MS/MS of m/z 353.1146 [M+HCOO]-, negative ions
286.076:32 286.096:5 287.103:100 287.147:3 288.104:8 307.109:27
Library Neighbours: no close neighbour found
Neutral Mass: 308.1172
Candidate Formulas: C10H18ClFN6O2 (+0.1 ppm), C12H22Cl2N4O (-2.2 ppm), C15H17FN2O4 (-2.7 ppm), C12H17N6O2P (+4.3 ppm), C14H12N8O (+9.7 ppm); 44 CHNOPSFCl formulas within 10 ppm
Formula: C15H17FN2O4
Groups: amide; benzene ring; pyrrolidine
Smiles: NC(=O)C1CC(F)CN1C(=O)CCc1cccc2c1OCO2
Instrument: Bruker timsTOF Pro 2
Collision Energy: 20 eV
